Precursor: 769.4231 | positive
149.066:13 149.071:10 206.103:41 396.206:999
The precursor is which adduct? [2M+Na]+
Predicted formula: C21H28FN3O2
Precursor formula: C42H56F2N6NaO4+
Which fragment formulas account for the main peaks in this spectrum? 396.206 C21H28FN3NaO2+
So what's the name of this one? 1-(2-{4'-fluoro-1',2'-dihydrospiro[cyclopentane-1,3'-indol]-1'-yl}propanoyl)piperidine-3-carboxamide
Please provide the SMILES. C(=O)(C(C)N1CC2(CCCC2)c2c(F)cccc21)N1CCCC(C(N)=O)C1
MS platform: Bruker timsTOF Pro 2
Energy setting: 60 eV
Collision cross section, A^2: 269.8
